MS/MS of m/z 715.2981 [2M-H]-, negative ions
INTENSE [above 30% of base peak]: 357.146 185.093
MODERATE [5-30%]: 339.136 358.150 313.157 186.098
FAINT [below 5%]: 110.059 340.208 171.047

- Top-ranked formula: C19H22N2O5
- Main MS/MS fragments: 357.146 C19H21N2O5-, 339.136 C19H19N2O4-, 313.157 C18H21N2O3-, 185.093 C8H13N2O3-, 110.059 C6H8NO-
- Give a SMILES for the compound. CNC(=O)C1CCC(C(=O)O)N(C(=O)Cc2coc3ccc(C)cc23)C1
- Instrument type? Bruker timsTOF Pro 2
- Collision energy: 40 eV
- Collision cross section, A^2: 261.0
